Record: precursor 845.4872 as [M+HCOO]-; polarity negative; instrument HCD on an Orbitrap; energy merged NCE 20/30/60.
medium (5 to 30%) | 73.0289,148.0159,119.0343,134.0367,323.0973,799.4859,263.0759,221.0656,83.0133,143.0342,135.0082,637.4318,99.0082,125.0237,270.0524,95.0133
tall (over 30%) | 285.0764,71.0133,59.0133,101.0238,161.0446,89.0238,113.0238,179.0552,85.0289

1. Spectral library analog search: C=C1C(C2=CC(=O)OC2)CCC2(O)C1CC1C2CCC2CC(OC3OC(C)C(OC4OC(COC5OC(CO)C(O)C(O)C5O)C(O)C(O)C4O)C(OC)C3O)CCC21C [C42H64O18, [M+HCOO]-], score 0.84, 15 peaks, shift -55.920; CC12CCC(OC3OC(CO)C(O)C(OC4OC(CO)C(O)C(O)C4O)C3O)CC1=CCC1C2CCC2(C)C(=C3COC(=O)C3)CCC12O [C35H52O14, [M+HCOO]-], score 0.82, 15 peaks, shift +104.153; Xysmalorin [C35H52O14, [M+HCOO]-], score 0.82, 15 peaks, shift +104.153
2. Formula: C42H72O14
3. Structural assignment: CC(CCC(OC1OC(COC2OC(CO)C(O)C(O)C2O)C(O)C(O)C1O)C(C)(C)O)C1CCC2(C)C3CC=C4C(CCC(O)C4(C)C)C3(C)C(O)CC12C
4. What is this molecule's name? Mogroside IIA1
